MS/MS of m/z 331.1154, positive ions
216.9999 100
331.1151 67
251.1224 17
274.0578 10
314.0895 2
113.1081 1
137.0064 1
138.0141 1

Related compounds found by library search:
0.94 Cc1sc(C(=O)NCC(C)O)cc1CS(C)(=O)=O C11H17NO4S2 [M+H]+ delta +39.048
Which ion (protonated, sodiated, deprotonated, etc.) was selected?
[M+H]+
Candidate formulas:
C14H22N2O3S2 (+2.8 ppm), C17H13F3N4 (-3.4 ppm), C12H24Cl2N2O4 (-9.7 ppm); 69 CHNOPSFCl formulas within 10 ppm
Which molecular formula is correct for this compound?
C14H22N2O3S2
Formula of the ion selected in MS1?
C14H23N2O3S2+
Best-matching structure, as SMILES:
Cc1sc(C(=O)N2CC(C)NC(C)C2)cc1CS(C)(=O)=O
Putative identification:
1-[4-(methanesulfonylmethyl)-5-methylthiophene-2-carbonyl]-3,5-dimethylpiperazine
Which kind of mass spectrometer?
Bruker timsTOF Pro 2
Collision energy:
20 eV
Collision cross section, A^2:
177.8
